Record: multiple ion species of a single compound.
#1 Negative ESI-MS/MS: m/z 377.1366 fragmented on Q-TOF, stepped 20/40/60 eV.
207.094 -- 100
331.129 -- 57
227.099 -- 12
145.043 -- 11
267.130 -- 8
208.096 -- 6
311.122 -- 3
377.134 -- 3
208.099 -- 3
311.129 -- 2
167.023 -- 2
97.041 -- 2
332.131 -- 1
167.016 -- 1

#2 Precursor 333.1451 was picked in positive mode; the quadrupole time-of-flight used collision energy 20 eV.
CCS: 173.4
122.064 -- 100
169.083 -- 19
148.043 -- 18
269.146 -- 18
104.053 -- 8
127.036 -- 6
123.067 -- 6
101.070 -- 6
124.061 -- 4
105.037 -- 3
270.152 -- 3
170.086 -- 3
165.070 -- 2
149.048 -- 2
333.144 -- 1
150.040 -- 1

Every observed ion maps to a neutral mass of 332.1384 from 377.1366 as [M+HCOO]-; 332.1378 from 333.1451 as [M+H]+.
Which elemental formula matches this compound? C15H22F2N2O2S
Interpreted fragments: from the [M+HCOO]- precursor, 331.129 C15H21F2N2O2S-; 267.130 C14H17F2N2O-; 207.094 C11H12FN2O-
Assigned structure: CC(CS(C)=O)NC(=O)NC(c1ccc(F)cc1F)C(C)C
Which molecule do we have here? 1-[1-(2,4-difluorophenyl)-2-methylpropyl]-3-(1-methanesulfinylpropan-2-yl)urea
